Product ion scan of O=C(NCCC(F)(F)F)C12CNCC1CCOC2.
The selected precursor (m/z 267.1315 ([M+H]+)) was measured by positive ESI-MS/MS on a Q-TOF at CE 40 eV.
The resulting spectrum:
79.0547 23.2 C6H7+; 82.0659 51.6 C5H8N+; 94.0654 15.0 C6H8N+; 97.0654 92.2 C6H9O+; 108.0813 24.3 C7H10N+; 125.0606 36.7 C7H9O2+; 126.0921 100.0 C7H12NO+; 154.0870 16.0 C8H12NO2+
